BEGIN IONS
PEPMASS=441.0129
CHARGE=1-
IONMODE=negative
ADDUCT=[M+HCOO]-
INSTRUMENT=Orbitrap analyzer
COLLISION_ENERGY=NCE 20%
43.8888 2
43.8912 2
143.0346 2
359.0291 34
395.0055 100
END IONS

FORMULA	C12H19Cl3O8
PRECURSOR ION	C13H20Cl3O10-
NEUTRAL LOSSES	CH2O2 (formic acid from the adduct) to 395.0055
GROUPS	alcohol
SMILES	OCC1OC(OC2(CCl)OC(CCl)C(O)C2O)C(O)C(O)C1Cl
NAME	Trichlorogalactosucrose
